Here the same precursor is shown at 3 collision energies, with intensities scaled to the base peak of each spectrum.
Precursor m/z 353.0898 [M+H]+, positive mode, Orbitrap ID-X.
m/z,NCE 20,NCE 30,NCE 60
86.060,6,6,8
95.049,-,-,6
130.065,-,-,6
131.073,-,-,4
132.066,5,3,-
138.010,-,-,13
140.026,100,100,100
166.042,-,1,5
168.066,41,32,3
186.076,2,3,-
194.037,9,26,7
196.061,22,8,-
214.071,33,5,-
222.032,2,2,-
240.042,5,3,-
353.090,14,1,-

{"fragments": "214.071 C9H12NO5+; 196.061 C9H10NO4+; 194.037 C10H9ClNO+; 168.066 C8H10NO3+; 140.026 C7H7ClN+; 138.010 C7H5ClN+", "formula": "C16H17ClN2O5", "smiles": "O=C(NC1(C(=O)O)CCOC1)C1CC(=O)N(c2ccccc2Cl)C1"}
